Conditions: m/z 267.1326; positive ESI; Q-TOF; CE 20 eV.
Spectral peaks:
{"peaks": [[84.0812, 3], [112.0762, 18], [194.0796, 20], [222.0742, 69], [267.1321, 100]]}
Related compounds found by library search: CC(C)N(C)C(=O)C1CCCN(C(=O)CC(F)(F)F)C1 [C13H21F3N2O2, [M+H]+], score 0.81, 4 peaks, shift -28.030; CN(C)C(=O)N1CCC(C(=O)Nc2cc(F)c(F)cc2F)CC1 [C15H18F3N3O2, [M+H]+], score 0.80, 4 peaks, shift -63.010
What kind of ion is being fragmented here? [M+H]+
So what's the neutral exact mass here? 266.1242
Possible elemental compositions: C12H21F2O2P (+2.3 ppm), C11H17F3N2O2 (+4.2 ppm), C9H22N4OS2 (+6.8 ppm), C14H16F2N2O (+8.5 ppm); 14 CHNOPSFCl formulas within 10 ppm
Which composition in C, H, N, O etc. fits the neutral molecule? C11H17F3N2O2
Give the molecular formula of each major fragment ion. 222.0742 C9H11F3NO2+, 194.0796 C8H11F3NO+, 112.0762 C6H10NO+, 84.0812 C5H10N+
SMILES: CN(C)C(=O)C1CCCN(C(=O)CC(F)(F)F)C1
Identified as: N,N-dimethyl-1-(3,3,3-trifluoropropanoyl)piperidine-3-carboxamide
